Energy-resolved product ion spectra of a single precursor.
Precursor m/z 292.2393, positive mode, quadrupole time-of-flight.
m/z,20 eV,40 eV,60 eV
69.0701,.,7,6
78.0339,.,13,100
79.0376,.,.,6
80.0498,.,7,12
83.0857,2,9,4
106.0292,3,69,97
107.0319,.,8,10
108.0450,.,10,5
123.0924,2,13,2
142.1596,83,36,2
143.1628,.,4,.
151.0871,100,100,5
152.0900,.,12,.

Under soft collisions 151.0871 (C8H11N2O+) leads; under hard collisions 78.0339 (C5H4N+) leads.
Which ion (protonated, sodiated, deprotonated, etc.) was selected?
[M+H]+
Give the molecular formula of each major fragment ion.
151.0871 C8H11N2O+, 142.1596 C9H20N+, 123.0924 C7H11N2+, 106.0292 C6H4NO+, 80.0498 C5H6N+, 78.0339 C5H4N+
Write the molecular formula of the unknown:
C17H29N3O
Structure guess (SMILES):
CCC(C)(C)C1CCCN1Cc1ccc(C(=O)N(C)C)[nH]1
